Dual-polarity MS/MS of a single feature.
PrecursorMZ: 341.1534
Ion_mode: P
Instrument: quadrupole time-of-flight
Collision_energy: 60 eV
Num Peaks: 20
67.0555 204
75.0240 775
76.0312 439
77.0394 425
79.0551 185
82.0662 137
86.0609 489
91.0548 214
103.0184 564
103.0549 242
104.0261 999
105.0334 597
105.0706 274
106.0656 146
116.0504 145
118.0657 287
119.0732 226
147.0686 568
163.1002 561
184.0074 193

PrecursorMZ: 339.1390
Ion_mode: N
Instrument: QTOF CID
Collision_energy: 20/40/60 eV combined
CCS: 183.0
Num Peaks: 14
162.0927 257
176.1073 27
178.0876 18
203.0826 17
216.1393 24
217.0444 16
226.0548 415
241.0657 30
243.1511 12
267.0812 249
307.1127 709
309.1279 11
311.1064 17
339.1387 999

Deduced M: 340.1461 from 341.1534 as [M+H]+, 340.1463 from 339.1390 as [M-H]-.
From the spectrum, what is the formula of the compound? C16H24N2O4S. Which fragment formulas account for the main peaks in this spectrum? from the [M-H]- precursor, 307.1127 C15H19N2O3S-; 267.0812 C12H15N2O3S-; 241.0657 C10H13N2O3S-; 226.0548 C10H12NO3S-; 162.0927 C10H12NO-. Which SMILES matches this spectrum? CCN(C)C(=O)c1cccc(S(=O)(=O)NC2CCC2COC)c1.
